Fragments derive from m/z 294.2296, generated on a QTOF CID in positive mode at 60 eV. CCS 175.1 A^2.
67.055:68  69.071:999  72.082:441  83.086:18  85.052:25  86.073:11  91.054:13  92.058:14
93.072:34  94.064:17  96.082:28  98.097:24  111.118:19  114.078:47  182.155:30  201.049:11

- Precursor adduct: [M+H]+
- Best-fit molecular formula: C15H27N5O
- State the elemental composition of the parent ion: C15H28N5O+
- Which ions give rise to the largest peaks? 114.078 C3H8N5+; 93.072 C7H9+; 72.082 C4H10N+; 69.071 C5H9+; 67.055 C5H7+
- Report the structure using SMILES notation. CC(C)N(CCc1nn[nH]n1)C(=O)C1CCCCCCC1
